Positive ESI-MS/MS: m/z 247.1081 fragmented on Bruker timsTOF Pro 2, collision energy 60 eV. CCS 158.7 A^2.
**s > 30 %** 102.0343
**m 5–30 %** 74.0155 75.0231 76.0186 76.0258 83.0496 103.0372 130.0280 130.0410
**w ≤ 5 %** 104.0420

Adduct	[M+H]+
Formula	C13H14N2O3
Smiles	N#Cc1cccc(C(=O)NCC2(O)CCOC2)c1
